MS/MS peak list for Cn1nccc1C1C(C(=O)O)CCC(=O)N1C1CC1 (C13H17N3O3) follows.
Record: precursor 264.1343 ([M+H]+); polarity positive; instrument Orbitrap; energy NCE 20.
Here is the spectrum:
MAJOR (above 30% of base peak):
58.065; 207.076; 264.134
MODERATE (5-30%):
83.060; 163.087; 165.066; 189.066; 246.124
